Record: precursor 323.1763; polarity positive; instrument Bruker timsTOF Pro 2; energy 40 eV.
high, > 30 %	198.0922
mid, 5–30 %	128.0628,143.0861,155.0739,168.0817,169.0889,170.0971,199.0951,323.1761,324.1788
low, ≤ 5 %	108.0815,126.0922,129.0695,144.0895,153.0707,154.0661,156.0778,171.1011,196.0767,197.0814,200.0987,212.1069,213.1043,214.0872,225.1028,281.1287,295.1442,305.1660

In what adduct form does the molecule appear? [M+H]+. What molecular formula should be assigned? C20H22N2O2. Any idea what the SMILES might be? Cc1ccc(-c2cncc(C(=O)N3CCC(O)(C4CC4)C3)c2)cc1.
